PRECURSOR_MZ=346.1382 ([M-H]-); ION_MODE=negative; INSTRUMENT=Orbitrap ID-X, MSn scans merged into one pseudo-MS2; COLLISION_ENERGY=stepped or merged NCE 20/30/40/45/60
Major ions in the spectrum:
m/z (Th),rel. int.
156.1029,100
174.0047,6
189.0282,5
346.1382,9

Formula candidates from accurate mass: C13H22F5N3S (0.0 ppm), C21H21N3S (-0.4 ppm), C15H20F3N3O3 (-0.6 ppm), C12H21N5O7 (+4.0 ppm); 31 CHNOPSFCl formulas within 5 ppm. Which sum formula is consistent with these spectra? C15H20F3N3O3. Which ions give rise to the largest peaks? 189.0282 C7H4F3N2O-, 174.0047 C6HF3N2O-, 156.1029 C8H14NO2-. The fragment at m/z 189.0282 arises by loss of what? C8H15NO2. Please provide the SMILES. Cn1cc(CC(=O)N2CCCC(CCC(=O)O)C2)c(C(F)(F)F)n1.
